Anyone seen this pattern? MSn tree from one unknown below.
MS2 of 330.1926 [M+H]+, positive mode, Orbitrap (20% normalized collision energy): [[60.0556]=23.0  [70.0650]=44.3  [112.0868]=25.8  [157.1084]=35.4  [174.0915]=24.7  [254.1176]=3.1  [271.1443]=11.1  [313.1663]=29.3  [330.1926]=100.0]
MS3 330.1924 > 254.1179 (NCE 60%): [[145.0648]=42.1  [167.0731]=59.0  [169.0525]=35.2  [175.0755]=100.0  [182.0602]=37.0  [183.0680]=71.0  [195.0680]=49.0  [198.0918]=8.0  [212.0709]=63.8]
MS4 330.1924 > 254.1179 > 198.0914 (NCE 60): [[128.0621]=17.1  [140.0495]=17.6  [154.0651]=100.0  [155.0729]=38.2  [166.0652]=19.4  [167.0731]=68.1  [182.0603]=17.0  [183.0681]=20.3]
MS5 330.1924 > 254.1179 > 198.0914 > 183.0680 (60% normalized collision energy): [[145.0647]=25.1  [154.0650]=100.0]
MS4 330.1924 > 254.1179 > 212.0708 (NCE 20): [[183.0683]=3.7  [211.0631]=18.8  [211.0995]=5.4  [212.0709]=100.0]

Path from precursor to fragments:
C17H24N5O2+ -(CH8N4)-> C16H16NO2+ -(C3H4O)-> C13H12NO+ -(CH3)-> C12H9NO+
C17H24N5O2+ -(CH8N4)-> C16H16NO2+ -(C3H6)-> C13H10NO2+
{"formula": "C17H23N5O2", "name": "H-Arg-4MbetaNA", "smiles": "c1(OC)cc(NC(=O)C(N)CCCN=C(N)N)cc2ccccc12"}
